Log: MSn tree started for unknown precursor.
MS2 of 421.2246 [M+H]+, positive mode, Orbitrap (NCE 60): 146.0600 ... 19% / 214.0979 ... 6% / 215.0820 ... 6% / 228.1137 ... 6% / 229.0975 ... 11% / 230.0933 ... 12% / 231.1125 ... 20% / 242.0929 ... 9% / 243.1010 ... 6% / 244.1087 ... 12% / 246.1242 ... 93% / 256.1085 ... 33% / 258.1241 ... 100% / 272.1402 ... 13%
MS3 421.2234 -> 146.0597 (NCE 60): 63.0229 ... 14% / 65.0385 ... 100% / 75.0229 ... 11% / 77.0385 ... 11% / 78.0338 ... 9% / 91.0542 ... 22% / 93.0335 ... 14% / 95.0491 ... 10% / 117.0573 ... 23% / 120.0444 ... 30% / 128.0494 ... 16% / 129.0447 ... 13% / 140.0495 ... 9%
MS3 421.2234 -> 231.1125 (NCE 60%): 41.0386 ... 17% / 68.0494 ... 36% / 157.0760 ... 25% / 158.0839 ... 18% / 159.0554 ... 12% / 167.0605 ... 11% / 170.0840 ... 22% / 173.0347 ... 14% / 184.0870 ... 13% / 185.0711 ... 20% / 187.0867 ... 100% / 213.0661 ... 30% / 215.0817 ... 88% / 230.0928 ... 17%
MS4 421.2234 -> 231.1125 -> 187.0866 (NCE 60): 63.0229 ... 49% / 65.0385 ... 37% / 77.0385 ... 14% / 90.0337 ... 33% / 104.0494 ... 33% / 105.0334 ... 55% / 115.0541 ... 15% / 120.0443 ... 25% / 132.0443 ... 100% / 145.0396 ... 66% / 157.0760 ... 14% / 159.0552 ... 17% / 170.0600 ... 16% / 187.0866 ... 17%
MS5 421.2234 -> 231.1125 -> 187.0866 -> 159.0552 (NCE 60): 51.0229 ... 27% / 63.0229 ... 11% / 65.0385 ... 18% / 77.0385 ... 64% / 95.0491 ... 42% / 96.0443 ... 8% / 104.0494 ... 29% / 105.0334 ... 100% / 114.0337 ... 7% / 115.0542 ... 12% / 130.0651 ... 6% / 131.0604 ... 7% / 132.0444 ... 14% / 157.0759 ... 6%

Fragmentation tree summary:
C24H29N4O3+ -(C15H21N3O2)-> C9H8NO+
C24H29N4O3+ -(C11H14N2O)-> C13H15N2O2+ -(C2H4O)-> C11H11N2O+ -(C2H4)-> C9H7N2O+
- Best-fit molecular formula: C24H28N4O3
- Structural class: Diazinanes / Piperazines
- Write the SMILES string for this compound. COc1cc2nc(C3CC3)nc(N3CCN(c4ccccc4OC)CC3)c2cc1OC
